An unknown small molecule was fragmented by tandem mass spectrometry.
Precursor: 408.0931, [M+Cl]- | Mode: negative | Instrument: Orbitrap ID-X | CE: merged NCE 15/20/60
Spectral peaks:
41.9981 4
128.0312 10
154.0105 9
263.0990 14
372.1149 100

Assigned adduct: [M+Cl]-. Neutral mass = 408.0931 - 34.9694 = 373.1237 Da.
Of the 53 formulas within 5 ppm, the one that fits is C19H17F2N3O3 (-0.3 ppm, RDBE 12).
Fragment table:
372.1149 C19H16F2N3O3-, loss of hydrogen chloride (ClH)
154.0105 C7H2F2NO-, loss of C12H15ClN2O2
128.0312 C6H4F2N-, loss of C13H13ClN2O3
41.9981 CNO-, loss of C18H17ClF2N2O2; cyanate
Structural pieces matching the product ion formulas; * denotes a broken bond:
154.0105 *C(=O)Nc1ccc(F)c(F)c1
128.0312 *Nc1ccc(F)c(F)c1
The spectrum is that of GLP-26, C19H17F2N3O3, SMILES C#CCNC(=O)C(=O)c1c(C)c(C(=O)Nc2ccc(F)c(F)c2)n(C)c1C.
